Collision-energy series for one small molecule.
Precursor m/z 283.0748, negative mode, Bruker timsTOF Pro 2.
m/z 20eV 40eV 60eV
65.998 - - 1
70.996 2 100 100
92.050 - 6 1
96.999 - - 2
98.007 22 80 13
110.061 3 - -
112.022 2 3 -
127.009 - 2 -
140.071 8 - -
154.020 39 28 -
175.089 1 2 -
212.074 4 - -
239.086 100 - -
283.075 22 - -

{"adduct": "[M-H]-", "fragments": "239.086 C11H15N2O2S-, 154.020 C6H6N2OS-, 98.007 C4H4NS-", "formula": "C12H16N2O4S", "smiles": "Cc1ncsc1C(=O)N(CC(=O)O)C1CCOCC1", "name": "2-[1-(4-methyl-1,3-thiazol-5-yl)-N-(oxan-4-yl)formamido]acetic acid"}
